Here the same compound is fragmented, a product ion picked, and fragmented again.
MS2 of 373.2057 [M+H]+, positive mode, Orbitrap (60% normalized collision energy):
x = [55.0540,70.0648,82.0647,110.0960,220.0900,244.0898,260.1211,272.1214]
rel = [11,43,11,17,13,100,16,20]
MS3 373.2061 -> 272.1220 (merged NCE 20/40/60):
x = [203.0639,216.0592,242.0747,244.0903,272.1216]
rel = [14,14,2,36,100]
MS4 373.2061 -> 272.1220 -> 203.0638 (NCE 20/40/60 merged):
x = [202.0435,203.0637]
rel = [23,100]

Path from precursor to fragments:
C20H29N4OS+ -(C5H11NO)-> C15H18N3S+ -(C4H7N)-> C11H11N2S+
Predicted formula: C20H28N4OS
Which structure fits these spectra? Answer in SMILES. Cc1nc(NC2CCN(C3CCOCC3)C2)c2c3c(sc2n1)CCCC3
